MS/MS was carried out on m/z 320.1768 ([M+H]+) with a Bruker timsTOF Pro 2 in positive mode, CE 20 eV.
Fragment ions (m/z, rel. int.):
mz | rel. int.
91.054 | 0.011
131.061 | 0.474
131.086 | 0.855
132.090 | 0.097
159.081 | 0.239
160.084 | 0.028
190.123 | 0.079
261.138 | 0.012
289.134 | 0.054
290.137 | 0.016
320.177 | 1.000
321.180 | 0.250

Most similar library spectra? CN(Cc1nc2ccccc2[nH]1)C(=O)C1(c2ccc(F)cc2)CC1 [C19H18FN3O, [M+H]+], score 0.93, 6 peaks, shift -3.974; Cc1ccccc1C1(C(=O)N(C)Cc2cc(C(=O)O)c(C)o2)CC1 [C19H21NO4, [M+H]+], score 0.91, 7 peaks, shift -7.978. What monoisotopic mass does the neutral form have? 319.1685. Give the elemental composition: C20H21N3O. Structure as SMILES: Cc1cccc(C2(C(=O)N(C)Cc3nc4ccccc4[nH]3)CC2)c1. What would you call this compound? N-[(1H-1,3-benzodiazol-2-yl)methyl]-N-methyl-1-(3-methylphenyl)cyclopropane-1-carboxamide.
